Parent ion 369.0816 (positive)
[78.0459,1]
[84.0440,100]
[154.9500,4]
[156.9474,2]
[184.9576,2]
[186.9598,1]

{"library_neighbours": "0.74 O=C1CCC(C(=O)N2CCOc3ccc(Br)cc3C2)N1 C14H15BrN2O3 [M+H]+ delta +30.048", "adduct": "[M+H]+", "formula": "C16H21BrN2O3", "groups": "amide; lactam; benzene ring; aryl bromide", "smiles": "c1(OCC(=O)NC2CC(=O)N(C(C)(C)C)C2)ccc(Br)cc1", "instrument": "Bruker timsTOF Pro 2", "collision_energy": "60 eV", "ccs": "184.6"}
